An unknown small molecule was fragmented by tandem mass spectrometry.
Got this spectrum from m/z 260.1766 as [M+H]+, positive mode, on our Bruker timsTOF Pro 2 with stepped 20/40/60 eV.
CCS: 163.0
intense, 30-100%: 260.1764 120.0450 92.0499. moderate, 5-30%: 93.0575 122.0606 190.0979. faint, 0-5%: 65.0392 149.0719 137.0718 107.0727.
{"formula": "C15H21N3O", "smiles": "Cc1ncccc1C(=O)N(CCC#N)CC(C)(C)C"}
